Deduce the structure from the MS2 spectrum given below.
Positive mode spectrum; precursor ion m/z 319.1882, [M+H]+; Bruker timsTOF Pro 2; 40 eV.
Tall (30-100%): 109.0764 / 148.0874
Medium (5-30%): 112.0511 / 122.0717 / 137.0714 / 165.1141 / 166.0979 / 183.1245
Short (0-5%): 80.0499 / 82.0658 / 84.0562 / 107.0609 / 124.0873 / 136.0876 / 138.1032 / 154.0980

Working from [M+H]+: M = 319.1882 - 1.0073 = 318.1809 Da.
Formula: C15H22N6O2, +1.6 ppm, RDBE 8 (one of 24 candidates at 10 ppm).
Going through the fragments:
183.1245 C8H15N4O+, loss of C7H8N2O
166.0979 C8H12N3O+, loss of C7H11N3O
165.1141 C8H13N4+, loss of C7H10N2O2
148.0874 C8H10N3+, loss of C7H13N3O2
137.0714 C7H9N2O+, loss of C8H14N4O
136.0876 C7H10N3+, loss of C8H13N3O2
122.0717 C6H8N3+, loss of C9H15N3O2
112.0511 C4H6N3O+, loss of C11H17N3O
109.0764 C6H9N2+, loss of C9H14N4O2
Annotation: Cc1cc(C)n(CC(=O)NCC2CCC(c3nc(C)n[nH]3)O2)n1, C15H22N6O2
